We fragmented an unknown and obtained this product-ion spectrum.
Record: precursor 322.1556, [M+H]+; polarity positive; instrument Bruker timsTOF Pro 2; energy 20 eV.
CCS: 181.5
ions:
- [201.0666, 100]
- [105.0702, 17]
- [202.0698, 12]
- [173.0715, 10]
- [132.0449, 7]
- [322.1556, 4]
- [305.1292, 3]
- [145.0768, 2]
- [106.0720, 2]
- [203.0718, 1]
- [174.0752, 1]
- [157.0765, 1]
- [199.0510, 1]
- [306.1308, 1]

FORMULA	C19H19N3O2
SMILES	Cc1ccc(CNC(=O)c2ccccc2NCc2ccon2)cc1
